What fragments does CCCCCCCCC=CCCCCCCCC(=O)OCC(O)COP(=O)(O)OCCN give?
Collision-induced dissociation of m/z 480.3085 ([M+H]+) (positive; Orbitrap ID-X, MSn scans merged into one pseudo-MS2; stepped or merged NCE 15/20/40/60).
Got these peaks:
- 44.0493/0.35 C2H6N+
- 55.0540/0.14 C4H7+
- 62.0597/0.29 C2H8NO+
- 69.0696/0.16 C5H9+
- 83.0852/0.09 C6H11+
- 339.2892/1.00 C21H39O3+
- 462.2978/0.18 C23H45NO6P+
- 480.3084/0.21 C23H47NO7P+
